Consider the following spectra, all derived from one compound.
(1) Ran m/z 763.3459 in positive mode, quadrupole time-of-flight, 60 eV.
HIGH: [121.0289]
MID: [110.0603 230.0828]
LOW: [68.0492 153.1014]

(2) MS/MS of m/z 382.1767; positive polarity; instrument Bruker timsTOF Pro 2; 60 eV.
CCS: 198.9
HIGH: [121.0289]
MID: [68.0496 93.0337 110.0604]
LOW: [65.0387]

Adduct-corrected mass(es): 381.1693 from 763.3459 as [2M+H]+; 381.1694 from 382.1767 as [M+H]+.
- Chemical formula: C21H23N3O4
- What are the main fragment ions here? from the [2M+H]+ precursor, 230.0828 C13H12NO3+, 121.0289 C7H5O2+, 110.0603 C6H8NO+
- What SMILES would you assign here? Cc1cc(C2CCCN2C(=O)c2ccc(OCc3c(C)noc3C)cc2)no1
- What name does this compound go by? 3-(1-{4-[(3,5-dimethyl-1,2-oxazol-4-yl)methoxy]benzoyl}pyrrolidin-2-yl)-5-methyl-1,2-oxazole
